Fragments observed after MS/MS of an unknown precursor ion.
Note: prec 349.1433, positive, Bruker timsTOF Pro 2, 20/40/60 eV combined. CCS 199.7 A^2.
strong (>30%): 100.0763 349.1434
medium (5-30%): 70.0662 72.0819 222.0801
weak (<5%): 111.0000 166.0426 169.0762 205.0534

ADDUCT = [M+H]+
FORMULA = C17H21ClN4O2
SMILES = CCc1c(NC(=O)C2CN(C)CCO2)cnn1-c1cccc(Cl)c1
